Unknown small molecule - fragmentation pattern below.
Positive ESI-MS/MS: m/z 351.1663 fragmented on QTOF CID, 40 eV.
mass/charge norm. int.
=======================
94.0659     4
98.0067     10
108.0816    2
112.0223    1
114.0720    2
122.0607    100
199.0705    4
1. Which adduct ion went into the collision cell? [M+H]+
2. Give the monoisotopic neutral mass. 350.1577
3. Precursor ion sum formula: C17H24FN4OS+
4. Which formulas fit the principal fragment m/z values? 199.0705 C9H12FN2S+, 122.0607 C7H8NO+
5. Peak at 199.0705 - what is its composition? C9H12FN2S+
6. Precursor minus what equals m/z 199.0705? C8H12N2O
7. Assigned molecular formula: C17H23FN4OS
8. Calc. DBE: 8
9. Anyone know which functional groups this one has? amide, tertiary amine, pyrrolidine, thiazole
10. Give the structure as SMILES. Cc1ccc(C(=O)N(C)CC2CC(F)CN2Cc2nccs2)n1C
